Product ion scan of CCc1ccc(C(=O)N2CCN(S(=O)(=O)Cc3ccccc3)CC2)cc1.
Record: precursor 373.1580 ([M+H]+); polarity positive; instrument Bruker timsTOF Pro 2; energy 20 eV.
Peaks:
+++ [>30%]: [91.054 133.065]
++ [5-30%]: [217.134 309.197 373.158]
+ [<5%]: [113.071]
